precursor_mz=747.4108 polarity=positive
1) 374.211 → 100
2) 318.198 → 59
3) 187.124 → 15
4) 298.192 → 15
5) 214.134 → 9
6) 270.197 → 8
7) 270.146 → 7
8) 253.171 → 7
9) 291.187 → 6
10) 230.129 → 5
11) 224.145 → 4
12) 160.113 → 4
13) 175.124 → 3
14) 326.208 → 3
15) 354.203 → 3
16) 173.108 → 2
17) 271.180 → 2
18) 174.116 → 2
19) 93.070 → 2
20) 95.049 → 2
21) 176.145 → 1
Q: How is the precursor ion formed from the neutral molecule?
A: [2M+H]+
Q: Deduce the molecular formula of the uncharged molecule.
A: C18H24FN7O
Q: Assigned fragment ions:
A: 270.146 C13H16N7+; 253.171 C14H22FN2O+; 224.145 C13H19FNO+
Q: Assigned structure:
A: O=C(NCC12CCCC1CN(c1ccc3nnnn3n1)C2)C1(F)CCCC1
Q: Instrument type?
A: Bruker timsTOF Pro 2
Q: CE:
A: 60 eV
Q: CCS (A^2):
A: 272.9
